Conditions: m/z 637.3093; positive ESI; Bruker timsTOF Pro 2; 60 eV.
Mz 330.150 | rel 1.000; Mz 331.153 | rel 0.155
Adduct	[2M+Na]+
Formula	C17H25NO2S
Rdbe	6
